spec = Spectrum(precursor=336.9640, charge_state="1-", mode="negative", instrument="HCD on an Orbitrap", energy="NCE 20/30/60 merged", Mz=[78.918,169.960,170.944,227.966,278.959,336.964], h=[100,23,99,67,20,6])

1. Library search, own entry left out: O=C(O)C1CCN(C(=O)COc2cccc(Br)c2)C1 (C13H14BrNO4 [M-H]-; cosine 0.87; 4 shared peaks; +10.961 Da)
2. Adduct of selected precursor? [M-H]-
3. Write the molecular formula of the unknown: C13H11BrN2O2S
4. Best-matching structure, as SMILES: O=C(COc1cccc(Br)c1)NN=Cc1cccs1
5. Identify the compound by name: 2-(3-bromophenoxy)-N'-(2-thienylmethylene)acetohydrazide
